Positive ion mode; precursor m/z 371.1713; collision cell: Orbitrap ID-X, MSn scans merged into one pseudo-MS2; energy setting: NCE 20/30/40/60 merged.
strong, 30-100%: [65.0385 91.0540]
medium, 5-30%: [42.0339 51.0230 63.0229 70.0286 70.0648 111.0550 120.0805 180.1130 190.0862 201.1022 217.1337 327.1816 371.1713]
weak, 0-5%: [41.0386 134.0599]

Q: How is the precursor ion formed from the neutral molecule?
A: [M+H]+
Q: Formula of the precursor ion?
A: C19H23N4O4+
Q: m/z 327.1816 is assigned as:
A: C18H23N4O2+
Q: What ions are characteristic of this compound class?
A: 91.0540 = benzyl/tropylium, 70.0648 = pyrrolinium (proline/pyrrolidine immonium)
Q: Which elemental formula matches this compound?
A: C19H22N4O4
Q: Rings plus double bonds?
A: 11
Q: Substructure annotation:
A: amide, carbamate, benzene ring, pyrrolidine, pyrimidine
Q: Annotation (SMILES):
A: Cc1nccc(OC2CCN(C(=O)CNC(=O)OCc3ccccc3)C2)n1
